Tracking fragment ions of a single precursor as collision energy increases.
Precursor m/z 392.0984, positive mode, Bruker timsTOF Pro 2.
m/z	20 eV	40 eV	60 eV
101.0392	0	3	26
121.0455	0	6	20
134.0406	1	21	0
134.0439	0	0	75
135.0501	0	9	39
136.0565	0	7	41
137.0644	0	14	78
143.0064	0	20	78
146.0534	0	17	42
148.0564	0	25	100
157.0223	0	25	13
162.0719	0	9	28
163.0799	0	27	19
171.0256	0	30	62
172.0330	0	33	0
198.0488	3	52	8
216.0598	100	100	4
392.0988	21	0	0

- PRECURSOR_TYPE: [M+H]+
- MS2 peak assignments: 162.0719 C10H9FN+, 143.0064 C7H5ClF+, 134.0406 C8H5FN+
- What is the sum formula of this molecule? C19H16ClF2N3O2
- Structure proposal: N#Cc1ccc(F)c(CNC(=O)N2CCOC(c3ccc(F)c(Cl)c3)C2)c1
